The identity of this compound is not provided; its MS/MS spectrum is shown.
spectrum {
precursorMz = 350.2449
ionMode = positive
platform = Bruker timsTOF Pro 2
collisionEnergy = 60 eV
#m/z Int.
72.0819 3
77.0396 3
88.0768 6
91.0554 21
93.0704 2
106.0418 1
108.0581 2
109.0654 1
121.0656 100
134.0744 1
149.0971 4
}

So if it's [M+H]+, the molecule itself is 350.2449 - 1.0073 = 349.2376 Da.
16 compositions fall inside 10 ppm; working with C19H31N3O3 (+3.1 ppm; RDBE 6).
Fragment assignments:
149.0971 C10H13O+, loss of C9H19N3O2
121.0656 C8H9O+, loss of C11H23N3O2
91.0554 C7H7+, loss of C12H25N3O3; benzyl/tropylium
88.0768 C4H10NO+, loss of C15H22N2O2
77.0396 C6H5+, loss of C13H27N3O3; phenyl
Candidate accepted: COc1cccc(CC(C)NC(=O)NCC(C)(C)N2CCOCC2)c1, C19H31N3O3.
